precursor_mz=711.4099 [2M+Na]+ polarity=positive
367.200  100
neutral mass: 344.2100
formula: C20H28N2O3
fragments: 367.200 C20H28N2NaO3+
instrument: Bruker timsTOF Pro 2
collision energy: 60 eV
ccs: 266.9
